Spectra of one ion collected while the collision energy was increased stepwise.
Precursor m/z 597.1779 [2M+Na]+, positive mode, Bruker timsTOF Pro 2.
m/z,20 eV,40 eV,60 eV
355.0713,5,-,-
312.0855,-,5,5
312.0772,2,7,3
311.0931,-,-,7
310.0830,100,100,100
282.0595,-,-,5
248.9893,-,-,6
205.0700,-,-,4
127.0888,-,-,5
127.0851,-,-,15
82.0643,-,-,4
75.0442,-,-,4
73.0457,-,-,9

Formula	C11H17N3O4S
Name	N-[1-(5-methyl-1,2-oxazole-3-carbonyl)piperidin-3-yl]methanesulfonamide
Smiles	Cc1cc(C(=O)N2CCCC(NS(C)(=O)=O)C2)no1
